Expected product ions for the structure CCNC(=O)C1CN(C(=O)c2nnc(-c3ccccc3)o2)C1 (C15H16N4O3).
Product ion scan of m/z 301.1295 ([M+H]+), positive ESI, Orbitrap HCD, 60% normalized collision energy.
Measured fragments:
m/z: 44.0132; 46.0653; 54.0340; 55.0180; 56.0132; 58.0652; 72.0445; 82.0653; 95.0494; 100.0759; 105.0338; 145.0401
Relative: 999; 72; 201; 208; 144; 769; 280; 54; 259; 90; 121; 114
ann: CH2NO+; C2H8N+; C3H4N+; C3H3O+; C2H2NO+; C3H8N+; C3H6NO+; C5H8N+; C6H7O+; C5H10NO+; -; C8H5N2O+
